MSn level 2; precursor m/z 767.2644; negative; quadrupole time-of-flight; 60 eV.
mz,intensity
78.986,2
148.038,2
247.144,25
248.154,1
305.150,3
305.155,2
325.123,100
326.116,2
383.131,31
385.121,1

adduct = [2M-H]-
formula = C17H24N2O6S
fragments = 325.123 C15H21N2O4S-, 247.144 C14H19N2O2-
name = 2-(3-{3-[(N-methylmethanesulfonamido)methyl]piperidine-1-carbonyl}phenoxy)acetic acid
smiles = CN(CC1CCCN(C(=O)c2cccc(OCC(=O)O)c2)C1)S(C)(=O)=O
